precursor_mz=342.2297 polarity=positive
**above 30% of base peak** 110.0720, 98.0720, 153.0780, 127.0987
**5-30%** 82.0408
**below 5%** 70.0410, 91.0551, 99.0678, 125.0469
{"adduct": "[M+H]+", "formula": "C19H27N5O", "fragments": "153.0780 C6H9N4O+; 127.0987 C5H11N4+; 110.0720 C5H8N3+; 98.0720 C4H8N3+; 82.0408 C3H4N3+", "smiles": "CCn1cnnc1CNC(=O)NCC1CCC(c2ccccc2)CC1", "instrument": "Bruker timsTOF Pro 2", "collision_energy": "40 eV", "ccs": "198.2"}
